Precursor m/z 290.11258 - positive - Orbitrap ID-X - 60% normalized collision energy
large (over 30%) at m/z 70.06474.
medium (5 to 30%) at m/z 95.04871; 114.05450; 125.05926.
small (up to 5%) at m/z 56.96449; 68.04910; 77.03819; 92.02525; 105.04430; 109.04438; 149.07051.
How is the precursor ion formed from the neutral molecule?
[M+H]+
Determine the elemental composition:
C14H15N3O4
Structure, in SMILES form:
c1ccc(OC)cc1-c1noc(N2CCCC2C(=O)O)n1
